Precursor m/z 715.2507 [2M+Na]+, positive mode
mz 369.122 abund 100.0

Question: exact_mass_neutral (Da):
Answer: 346.1317
Question: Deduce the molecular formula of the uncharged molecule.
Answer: C21H18N2O3
Question: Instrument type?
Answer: Bruker timsTOF Pro 2
Question: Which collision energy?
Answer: 20/40/60 eV combined
Question: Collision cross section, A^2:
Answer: 253.1
